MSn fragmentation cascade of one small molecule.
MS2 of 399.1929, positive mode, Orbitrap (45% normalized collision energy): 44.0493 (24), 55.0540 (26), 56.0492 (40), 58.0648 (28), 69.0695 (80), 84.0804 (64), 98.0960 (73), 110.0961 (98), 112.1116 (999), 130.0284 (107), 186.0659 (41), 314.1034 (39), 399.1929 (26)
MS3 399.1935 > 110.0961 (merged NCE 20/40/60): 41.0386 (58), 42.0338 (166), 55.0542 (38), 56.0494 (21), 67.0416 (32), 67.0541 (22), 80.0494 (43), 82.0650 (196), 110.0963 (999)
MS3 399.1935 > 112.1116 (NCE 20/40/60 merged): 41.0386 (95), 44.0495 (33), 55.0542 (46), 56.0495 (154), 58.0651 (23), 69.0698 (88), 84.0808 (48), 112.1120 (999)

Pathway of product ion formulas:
C23H23N6O+ -(C16H11N5O)-> C7H12N+
C23H23N6O+ -(C16H9N5O)-> C7H14N+
Q: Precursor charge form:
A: [M+H]+
Q: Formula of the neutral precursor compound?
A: C23H22N6O
Q: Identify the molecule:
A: 4-(3-{1-[2-(PIPERIDIN-1-YL)ETHYL]-1H-1,3-BENZODIAZOL-5-YL}-1,2,4-OXADIAZOL-5-YL)BENZONITRILE
Q: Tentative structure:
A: N#Cc1ccc(-c2nc(-c3ccc4c(c3)ncn4CCN3CCCCC3)no2)cc1
